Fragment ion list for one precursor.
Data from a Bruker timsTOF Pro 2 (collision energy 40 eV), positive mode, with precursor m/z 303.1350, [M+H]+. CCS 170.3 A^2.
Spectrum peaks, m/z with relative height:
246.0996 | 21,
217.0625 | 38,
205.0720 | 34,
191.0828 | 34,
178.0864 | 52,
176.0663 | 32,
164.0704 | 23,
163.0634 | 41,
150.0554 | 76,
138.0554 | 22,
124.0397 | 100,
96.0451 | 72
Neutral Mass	302.1267
Precursor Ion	C16H19N2O4+
Fragments	217.0625 C11H9N2O3+, 205.0720 C11H11NO3+, 178.0864 C10H12NO2+, 164.0704 C9H10NO2+, 163.0634 C9H9NO2+, 150.0554 C8H8NO2+, 124.0397 C6H6NO2+, 96.0451 C5H6NO+
Formula	C16H18N2O4
Smiles	COc1ccc2c(c1)N(C(=O)c1oc(C)nc1C)CC(C)O2
